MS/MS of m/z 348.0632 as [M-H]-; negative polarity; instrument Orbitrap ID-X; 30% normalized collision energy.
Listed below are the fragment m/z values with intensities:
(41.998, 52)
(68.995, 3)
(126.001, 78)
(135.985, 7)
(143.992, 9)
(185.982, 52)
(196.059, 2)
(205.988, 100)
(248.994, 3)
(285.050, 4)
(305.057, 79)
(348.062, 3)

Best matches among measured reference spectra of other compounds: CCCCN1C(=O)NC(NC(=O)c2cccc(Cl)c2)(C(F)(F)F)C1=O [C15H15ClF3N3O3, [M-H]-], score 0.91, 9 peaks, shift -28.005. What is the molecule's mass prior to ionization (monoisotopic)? 349.0708. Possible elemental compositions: C12H25Cl2NO2S2 (+0.3 ppm), C13H14F3N3O3S (-0.9 ppm), C8H15ClF3N7OS (+1.5 ppm), C15H15ClF3NO3 (+3.5 ppm), C16H16FN3OS2 (-4.0 ppm); 51 CHNOPSFCl formulas within 5 ppm. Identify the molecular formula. C13H14F3N3O3S. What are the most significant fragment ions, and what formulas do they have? 305.057 C12H12F3N2O2S-, 285.050 C12H11F2N2O2S-, 41.998 CNO-. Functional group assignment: amide, imide, urea, thiophene, trifluoromethyl. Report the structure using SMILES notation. CC(C)CN1C(=O)NC(NC(=O)c2cccs2)(C(F)(F)F)C1=O.
